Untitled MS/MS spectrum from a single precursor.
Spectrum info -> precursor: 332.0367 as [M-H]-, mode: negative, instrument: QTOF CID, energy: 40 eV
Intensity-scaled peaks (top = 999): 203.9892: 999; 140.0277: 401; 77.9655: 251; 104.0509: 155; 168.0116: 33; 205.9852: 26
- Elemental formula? C13H16ClNO5S
- Structure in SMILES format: C1(CC(=O)O)(NS(=O)(=O)c2cc(C)ccc2Cl)CCOC1
